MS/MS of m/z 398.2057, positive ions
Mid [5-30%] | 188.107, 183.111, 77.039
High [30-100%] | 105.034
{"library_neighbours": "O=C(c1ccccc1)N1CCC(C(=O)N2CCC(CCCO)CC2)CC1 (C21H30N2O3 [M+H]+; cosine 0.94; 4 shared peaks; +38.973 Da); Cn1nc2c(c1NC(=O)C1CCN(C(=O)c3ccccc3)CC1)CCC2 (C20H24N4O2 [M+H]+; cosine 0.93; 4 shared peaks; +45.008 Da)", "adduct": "[M+H]+", "candidate_formulas": "C20H26F3N3O2 (+1.8 ppm), C17H28ClN7O2 (-2.2 ppm), C25H29ClFN (+2.9 ppm), C17H27N5O6 (+5.8 ppm), C15H24F5N7 (-7.3 ppm); 70 CHNOPSFCl formulas within 10 ppm", "formula": "C20H26F3N3O2", "diagnostic_ions": "105.034 = benzoyl; 77.039 = phenyl", "smiles": "CC(N1CCN(C(=O)C2CCN(C(=O)c3ccccc3)CC2)CC1)C(F)(F)F", "instrument": "Bruker timsTOF Pro 2", "collision_energy": "40 eV", "ccs": "195.2"}
